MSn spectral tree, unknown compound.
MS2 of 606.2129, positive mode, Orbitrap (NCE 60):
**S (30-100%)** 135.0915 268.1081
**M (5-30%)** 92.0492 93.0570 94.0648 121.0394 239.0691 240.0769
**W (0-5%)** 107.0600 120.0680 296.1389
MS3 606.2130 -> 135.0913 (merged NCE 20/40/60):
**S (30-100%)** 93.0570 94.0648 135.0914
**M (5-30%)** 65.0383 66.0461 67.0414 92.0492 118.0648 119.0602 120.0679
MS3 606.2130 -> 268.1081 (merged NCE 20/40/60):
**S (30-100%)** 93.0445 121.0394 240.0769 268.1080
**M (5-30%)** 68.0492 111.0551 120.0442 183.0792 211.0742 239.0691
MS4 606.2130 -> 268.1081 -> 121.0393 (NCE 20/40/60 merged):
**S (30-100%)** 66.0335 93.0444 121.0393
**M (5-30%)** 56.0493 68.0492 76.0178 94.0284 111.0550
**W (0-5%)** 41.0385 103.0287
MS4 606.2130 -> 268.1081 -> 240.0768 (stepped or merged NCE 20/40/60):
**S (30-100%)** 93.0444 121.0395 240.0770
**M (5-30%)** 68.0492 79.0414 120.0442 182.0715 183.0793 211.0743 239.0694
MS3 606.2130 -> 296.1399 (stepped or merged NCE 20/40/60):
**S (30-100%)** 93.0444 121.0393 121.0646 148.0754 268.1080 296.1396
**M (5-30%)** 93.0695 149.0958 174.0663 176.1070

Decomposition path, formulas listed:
C32H28F4N5O3+ -(C24H17F4N3O3)-> C8H11N2+
C32H28F4N5O3+ -(C17H14F4N2O)-> C15H14N3O2+ -(C2H4)-> C13H10N3O2+
C32H28F4N5O3+ -(C15H10F4N2O)-> C17H18N3O2+
{"adduct": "[M+H]+", "formula": "C32H27F4N5O3", "smiles": "CCOc1ccc(-n2c(C(C)N(Cc3cccnc3)C(=O)Cc3ccc(F)c(C(F)(F)F)c3)nc3ncccc3c2=O)cc1"}
